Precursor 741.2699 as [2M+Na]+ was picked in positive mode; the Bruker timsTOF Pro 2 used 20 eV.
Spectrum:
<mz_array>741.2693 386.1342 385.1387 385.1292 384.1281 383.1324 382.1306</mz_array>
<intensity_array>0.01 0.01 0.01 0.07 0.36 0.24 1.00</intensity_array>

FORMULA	C19H22ClN3O2
PRECURSOR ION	C38H44Cl2N6NaO4+
